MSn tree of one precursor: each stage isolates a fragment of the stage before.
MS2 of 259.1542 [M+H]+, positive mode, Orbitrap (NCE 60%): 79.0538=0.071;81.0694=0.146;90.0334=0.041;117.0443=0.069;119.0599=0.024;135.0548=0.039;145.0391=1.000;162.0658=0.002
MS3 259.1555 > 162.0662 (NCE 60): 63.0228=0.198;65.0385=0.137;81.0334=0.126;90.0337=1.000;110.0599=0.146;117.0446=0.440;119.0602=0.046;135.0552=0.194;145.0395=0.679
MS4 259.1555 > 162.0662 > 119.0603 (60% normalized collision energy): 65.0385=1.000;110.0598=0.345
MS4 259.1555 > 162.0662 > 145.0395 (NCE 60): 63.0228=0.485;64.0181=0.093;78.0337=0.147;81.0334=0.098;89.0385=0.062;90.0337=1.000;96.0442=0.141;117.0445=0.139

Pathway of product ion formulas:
C14H19N4O+ -(C6H11N)-> C8H8N3O+ -(CHNO)-> C7H7N2+
C14H19N4O+ -(C6H11N)-> C8H8N3O+ -(H3N)-> C8H5N2O+
{"formula": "C14H18N4O", "smiles": "NC1CCC(NC(=O)c2cnn3ccccc23)CC1"}
